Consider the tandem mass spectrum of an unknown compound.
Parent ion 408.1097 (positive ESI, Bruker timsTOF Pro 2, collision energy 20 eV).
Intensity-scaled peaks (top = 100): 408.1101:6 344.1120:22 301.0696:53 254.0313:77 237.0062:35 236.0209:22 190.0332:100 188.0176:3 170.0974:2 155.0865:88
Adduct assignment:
[M+H]+
Chemical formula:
C23H21NO2S2
Does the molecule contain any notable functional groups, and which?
amide; benzene ring; thiophene
Suggested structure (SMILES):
CC(NC(=O)c1sc2ccccc2c1CS(C)=O)c1ccc2ccccc2c1
